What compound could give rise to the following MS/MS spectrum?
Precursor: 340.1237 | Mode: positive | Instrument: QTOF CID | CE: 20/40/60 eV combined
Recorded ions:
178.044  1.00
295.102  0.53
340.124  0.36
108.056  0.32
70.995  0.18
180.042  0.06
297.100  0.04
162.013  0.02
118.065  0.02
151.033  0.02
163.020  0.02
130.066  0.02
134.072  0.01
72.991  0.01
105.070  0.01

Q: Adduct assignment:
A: [M+H]+
Q: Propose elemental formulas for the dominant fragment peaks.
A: 295.102 C16H15N4S+; 178.044 C8H8N3S+
Q: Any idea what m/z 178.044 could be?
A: C8H8N3S+
Q: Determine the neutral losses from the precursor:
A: CH3NO (formamide (or NH3 + CO)) to 295.102
Q: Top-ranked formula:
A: C17H17N5OS
Q: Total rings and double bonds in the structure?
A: 12
Q: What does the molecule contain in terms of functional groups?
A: amide, aniline nitrogen, benzene ring, pyrazole, thiazole
Q: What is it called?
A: (2S)-1-{[2-(1-methyl-1H-pyrazol-4-yl)-1,3-thiazol-4-yl]methyl}-2,3-dihydro-1H-indole-2-carboxamide
Q: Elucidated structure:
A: Cn1cc(-c2nc(CN3c4ccccc4CC3C(N)=O)cs2)cn1
